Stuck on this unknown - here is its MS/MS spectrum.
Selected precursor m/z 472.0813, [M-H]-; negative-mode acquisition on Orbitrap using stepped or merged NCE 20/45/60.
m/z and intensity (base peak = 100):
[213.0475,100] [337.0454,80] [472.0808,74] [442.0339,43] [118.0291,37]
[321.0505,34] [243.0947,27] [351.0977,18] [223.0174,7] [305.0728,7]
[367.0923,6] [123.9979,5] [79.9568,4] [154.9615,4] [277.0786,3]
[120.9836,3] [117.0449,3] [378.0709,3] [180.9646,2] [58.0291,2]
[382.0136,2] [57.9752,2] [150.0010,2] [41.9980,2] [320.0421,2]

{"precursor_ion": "C22H22N3O3S3-", "fragments": "442.0339 C20H16N3O3S3-, 351.0977 C20H19N2S2-, 79.9568 O3S-", "formula": "C22H23N3O3S3", "rdbe": "13", "class": "Benzenesulfonamides", "groups": "amide, aniline nitrogen, sulfonamide, benzene ring", "smiles": "c1(=Nc2ccc(S(=O)(=O)NC(C)=O)cc2)ssc2c1-c1cc(C)ccc1N(C)C2(C)C"}
